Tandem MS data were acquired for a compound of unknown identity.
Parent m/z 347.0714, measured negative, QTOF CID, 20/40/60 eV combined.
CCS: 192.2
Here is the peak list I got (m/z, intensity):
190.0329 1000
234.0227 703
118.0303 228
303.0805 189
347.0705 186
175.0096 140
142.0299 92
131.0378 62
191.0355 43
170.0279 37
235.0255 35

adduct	[M-H]-
formula	C16H16N2O5S
groups	carboxylic acid, amide, methoxy, benzene ring, morpholine, thiazole
smiles	COc1ccc(-c2nc(C(=O)N3CCOCC3C(=O)O)cs2)cc1
